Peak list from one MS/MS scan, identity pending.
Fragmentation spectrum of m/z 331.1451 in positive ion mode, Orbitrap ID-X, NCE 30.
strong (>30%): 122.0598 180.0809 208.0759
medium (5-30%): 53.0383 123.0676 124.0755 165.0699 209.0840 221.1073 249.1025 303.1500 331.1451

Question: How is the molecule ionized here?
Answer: [M+H-H2O]+
Question: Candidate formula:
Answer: C21H20N2O3
Question: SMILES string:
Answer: c1ccc(C(O)(C(=O)NN=C(C)c2ccc(C)o2)c2ccccc2)cc1
